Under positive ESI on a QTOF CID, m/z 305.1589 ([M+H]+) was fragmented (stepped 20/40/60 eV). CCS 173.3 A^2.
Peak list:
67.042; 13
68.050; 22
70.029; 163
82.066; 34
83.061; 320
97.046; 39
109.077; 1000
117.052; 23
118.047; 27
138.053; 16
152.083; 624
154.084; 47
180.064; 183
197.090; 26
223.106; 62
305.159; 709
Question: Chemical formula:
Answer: C13H19F3N4O
Question: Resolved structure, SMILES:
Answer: CC(NC(=O)N1CCC(C(F)(F)F)CC1)c1cnn(C)c1
